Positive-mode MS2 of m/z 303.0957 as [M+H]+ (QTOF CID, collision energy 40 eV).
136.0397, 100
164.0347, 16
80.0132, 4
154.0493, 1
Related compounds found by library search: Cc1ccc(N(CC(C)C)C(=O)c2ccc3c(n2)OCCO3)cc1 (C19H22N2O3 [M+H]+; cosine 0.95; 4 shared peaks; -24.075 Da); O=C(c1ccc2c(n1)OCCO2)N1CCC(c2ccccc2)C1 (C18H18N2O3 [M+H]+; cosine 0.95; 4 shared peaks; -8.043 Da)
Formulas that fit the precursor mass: C9H19ClN2O7 (+1.1 ppm), C13H13F3N2O3 (+2.0 ppm), C10H18Cl2F2N4 (+2.5 ppm), C10H15ClN6O3 (-3.3 ppm), C18H16ClFO (+3.5 ppm); 51 CHNOPSFCl formulas within 10 ppm
What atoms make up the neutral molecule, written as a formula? C13H13F3N2O3
Precursor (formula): C13H14F3N2O3+
Assign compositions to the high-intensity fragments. 164.0347 C8H6NO3+; 136.0397 C7H6NO2+; 80.0132 C4H2NO+
Groups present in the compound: amide, pyridine, pyrrolidine, trifluoromethyl
What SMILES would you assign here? O=C(c1ccc2c(n1)OCCO2)N1CCC(C(F)(F)F)C1
